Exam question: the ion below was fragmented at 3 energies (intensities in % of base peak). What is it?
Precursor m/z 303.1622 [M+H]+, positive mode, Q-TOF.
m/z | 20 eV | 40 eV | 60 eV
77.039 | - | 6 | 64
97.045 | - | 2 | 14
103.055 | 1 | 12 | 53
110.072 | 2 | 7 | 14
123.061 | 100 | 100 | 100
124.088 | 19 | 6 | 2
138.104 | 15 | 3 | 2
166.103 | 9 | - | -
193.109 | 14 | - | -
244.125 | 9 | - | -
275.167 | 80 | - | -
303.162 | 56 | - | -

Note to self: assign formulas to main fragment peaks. 275.167 C15H20FN4+, 193.109 C9H13N4O+, 123.061 C8H8F+, 110.072 C5H8N3+, 97.045 C6H6F+, 77.039 C6H5+
Anyone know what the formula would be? C16H19FN4O
Connectivity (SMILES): Cc1ccc(F)cc1CN1CCN(c2cnn(C)c2)C(=O)C1
